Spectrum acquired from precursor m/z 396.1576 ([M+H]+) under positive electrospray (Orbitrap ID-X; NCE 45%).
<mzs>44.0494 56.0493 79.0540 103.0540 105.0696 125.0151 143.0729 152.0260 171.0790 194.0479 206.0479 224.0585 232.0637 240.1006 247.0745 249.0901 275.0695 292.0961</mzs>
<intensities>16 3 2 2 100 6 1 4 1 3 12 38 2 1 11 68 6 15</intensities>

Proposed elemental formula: C21H22ClN5O
Can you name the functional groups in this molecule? urea; benzene ring; aryl chloride
What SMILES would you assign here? CC(NC(=O)N1CCn2c(Cc3ccccc3Cl)nnc2C1)c1ccccc1
